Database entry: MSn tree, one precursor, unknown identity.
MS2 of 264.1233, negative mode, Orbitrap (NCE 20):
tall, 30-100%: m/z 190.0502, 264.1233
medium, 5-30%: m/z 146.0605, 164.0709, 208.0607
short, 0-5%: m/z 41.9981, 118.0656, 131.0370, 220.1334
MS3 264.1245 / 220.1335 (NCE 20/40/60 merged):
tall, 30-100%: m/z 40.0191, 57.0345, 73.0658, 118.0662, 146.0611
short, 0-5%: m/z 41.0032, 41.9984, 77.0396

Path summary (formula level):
C14H18NO4-, minus CO2 gives C13H18NO2-
Adduct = [M-H]-
Formula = C14H19NO4
Name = (S)-3-(1-TERT-BUTOXYCARBONYLAMINO-ETHYL)-BENZOIC ACID
Smiles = CC(NC(=O)OC(C)(C)C)c1cccc(C(=O)O)c1
